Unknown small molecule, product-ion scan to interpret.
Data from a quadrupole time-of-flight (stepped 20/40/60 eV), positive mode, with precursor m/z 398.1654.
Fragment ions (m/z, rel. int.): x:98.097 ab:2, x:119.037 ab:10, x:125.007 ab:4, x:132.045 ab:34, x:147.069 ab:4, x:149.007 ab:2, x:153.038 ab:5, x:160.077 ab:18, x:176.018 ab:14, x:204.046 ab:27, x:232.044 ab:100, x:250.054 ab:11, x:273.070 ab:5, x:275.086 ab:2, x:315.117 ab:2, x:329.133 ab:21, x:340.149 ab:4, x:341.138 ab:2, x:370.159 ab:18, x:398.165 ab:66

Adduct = [M+H]+
Neutral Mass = 397.1572
Fragments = 329.133 C18H21N2O2S+, 273.070 C14H13N2O2S+, 250.054 C15H10N2S+, 232.044 C12H10NO2S+, 176.018 C9H6NOS+
Formula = C20H23N5O2S
Rdbe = 12
Groups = amide; benzene ring; piperidine; thiazole
Smiles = C1(Cn2ccnn2)CCCN(C(=O)c2csc(-c3ccc(OCC)cc3)n2)C1
